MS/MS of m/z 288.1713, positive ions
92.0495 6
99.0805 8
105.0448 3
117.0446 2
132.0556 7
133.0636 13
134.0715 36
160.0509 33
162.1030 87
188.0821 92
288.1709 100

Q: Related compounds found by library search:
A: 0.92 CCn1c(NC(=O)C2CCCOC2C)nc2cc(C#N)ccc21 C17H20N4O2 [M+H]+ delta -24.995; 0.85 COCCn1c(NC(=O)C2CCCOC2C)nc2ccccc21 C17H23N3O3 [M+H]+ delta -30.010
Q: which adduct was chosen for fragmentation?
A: [M+H]+
Q: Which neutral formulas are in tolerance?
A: C16H21N3O2 (+2.3 ppm), C14H26NO3P (-3.5 ppm), C15H26ClNO2 (-4.1 ppm), C11H22ClN7 (+5.2 ppm), C13H25N3O2S (-9.5 ppm); 14 CHNOPSFCl formulas within 10 ppm
Q: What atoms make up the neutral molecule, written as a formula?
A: C16H21N3O2
Q: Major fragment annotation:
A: 188.0821 C10H10N3O+, 162.1030 C9H12N3+, 160.0509 C8H6N3O+, 134.0715 C7H8N3+, 132.0556 C7H6N3+, 99.0805 C6H11O+, 92.0495 C6H6N+
Q: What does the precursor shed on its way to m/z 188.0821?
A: C6H12O
Q: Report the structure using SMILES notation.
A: CCn1c(NC(=O)C2CCCOC2C)nc2ccccc21
Q: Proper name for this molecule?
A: N-(1-ethyl-1H-1,3-benzodiazol-2-yl)-2-methyloxane-3-carboxamide
Q: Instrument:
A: Bruker timsTOF Pro 2
Q: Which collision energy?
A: 20/40/60 eV combined
Q: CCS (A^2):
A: 166.4
